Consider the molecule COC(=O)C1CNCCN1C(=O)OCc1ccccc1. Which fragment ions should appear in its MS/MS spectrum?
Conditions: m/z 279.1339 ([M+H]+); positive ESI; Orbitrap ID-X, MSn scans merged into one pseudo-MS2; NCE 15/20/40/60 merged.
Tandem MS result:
|ProductMz|Rel. Int. (%)|Annotation|
|:---|:---|:---|
|51.0229|4|C4H3+|
|63.0228|4||
|65.0384|33||
|91.0540|100|C7H7+|
|143.0813|4|C6H11N2O2+|
|175.1229|13|C11H15N2+|
|235.1441|20|C13H19N2O2+|
|279.1339|9|C14H19N2O4+|
